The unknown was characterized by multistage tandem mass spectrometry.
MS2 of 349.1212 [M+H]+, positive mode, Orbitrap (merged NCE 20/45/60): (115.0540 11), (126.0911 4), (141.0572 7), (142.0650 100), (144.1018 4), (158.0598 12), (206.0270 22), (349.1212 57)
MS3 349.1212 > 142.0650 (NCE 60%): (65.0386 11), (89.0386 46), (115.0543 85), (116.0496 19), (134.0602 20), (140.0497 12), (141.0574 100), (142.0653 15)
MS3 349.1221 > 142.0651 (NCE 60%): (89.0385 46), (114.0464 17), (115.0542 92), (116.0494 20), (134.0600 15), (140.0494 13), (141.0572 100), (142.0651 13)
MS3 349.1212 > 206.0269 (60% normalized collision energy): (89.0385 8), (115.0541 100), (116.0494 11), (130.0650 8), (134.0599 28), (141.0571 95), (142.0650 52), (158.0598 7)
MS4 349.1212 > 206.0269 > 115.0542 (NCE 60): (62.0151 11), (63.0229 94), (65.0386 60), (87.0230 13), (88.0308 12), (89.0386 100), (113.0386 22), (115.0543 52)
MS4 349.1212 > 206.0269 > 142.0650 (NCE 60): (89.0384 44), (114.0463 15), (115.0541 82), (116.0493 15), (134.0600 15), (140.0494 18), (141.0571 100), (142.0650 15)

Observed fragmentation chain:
C17H21N2O4S+ -(C7H13NO4S)-> C10H8N+
C17H21N2O4S+ -(C7H13NO4S)-> C10H8N+
C17H21N2O4S+ -(C7H13NO2)-> C10H8NO2S+ -(O2S)-> C10H8N+
Formula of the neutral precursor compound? C17H20N2O4S. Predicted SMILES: CCC1C(C(=O)O)CCN1S(=O)(=O)c1c(C)ccc2cccnc12.
